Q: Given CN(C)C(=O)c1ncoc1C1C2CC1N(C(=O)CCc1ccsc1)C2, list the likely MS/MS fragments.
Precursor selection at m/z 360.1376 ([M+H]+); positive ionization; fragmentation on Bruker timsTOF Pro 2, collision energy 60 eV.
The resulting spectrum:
110.024 100 C5H4NO2+
134.025 63 C7H4NO2+
97.011 37 C5H5S+
106.029 29 C6H4NO+
179.083 19 C9H11N2O2+
132.045 13 C8H6NO+
77.039 10
104.050 9 C7H6N+
92.050 8 C6H6N+
78.034 8 C5H4N+
150.055 7 C8H8NO2+
177.066 7 C9H9N2O2+
CCS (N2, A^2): 176.0
